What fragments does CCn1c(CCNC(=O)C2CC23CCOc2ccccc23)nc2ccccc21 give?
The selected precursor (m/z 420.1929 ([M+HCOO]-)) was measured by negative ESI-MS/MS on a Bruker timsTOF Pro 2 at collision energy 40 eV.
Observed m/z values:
131.062 250
159.080 999
189.072 173
202.087 101
Ion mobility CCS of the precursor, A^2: 200.4
